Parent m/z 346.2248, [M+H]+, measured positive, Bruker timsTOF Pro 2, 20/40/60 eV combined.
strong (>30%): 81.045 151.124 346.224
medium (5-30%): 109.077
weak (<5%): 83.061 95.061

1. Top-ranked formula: C18H27N5O2
2. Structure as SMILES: N1(Cc2ccn(C(CC)CC)n2)CC2COCC2(c2nnc(C)o2)C1
